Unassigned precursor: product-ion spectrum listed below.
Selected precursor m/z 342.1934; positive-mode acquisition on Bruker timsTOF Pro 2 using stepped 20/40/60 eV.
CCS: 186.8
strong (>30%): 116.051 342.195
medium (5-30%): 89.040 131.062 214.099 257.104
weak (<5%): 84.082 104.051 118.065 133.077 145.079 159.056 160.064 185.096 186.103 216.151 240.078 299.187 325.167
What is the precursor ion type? [M+H]+
Main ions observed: 257.104 C13H13N4O2+; 240.078 C13H10N3O2+; 216.151 C13H18N3+; 214.099 C12H12N3O+; 159.056 C9H7N2O+; 131.062 C8H7N2+; 116.051 C8H6N+; 89.040 C7H5+
Fragment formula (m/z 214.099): C12H12N3O+
Which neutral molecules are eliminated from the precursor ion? C5H11N (piperidine) to 257.104
State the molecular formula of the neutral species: C18H23N5O2
Ring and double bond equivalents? 10
Resolved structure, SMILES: NC(=O)NC1(c2nc(-c3cccc(CN4CCCCC4)c3)no2)CC1
